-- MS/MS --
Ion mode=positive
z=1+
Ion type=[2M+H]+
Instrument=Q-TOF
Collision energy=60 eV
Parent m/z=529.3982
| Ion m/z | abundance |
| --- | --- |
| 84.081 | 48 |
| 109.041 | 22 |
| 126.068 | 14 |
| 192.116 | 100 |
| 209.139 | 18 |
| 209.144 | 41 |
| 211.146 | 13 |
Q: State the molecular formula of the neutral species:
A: C14H24N4O
Q: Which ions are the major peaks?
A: 209.139 C10H17N4O+, 109.041 C5H5N2O+, 84.081 C5H10N+
Q: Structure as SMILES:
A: Cc1cc(C(=O)N2CCCC(N)C2)nn1C(C)(C)C
